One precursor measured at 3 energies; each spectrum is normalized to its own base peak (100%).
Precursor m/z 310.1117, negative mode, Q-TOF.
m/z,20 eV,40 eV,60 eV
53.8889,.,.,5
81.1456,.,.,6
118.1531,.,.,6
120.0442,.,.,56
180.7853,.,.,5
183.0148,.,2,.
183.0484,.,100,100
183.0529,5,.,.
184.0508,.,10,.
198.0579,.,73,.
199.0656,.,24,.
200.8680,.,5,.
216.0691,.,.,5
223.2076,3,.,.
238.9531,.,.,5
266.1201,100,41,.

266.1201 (C14H20NO2S-) dominates at low energy and 183.0484 (C9H11O2S-) at high energy.
What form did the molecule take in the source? [M-H]-. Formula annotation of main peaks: 266.1201 C14H20NO2S-; 199.0656 C9H13NO2S-; 198.0579 C9H12NO2S-; 183.0484 C9H11O2S-. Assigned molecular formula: C15H21NO4S. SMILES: CC(C)c1ccc(S(=O)(=O)N2CCCC2CC(=O)O)cc1.
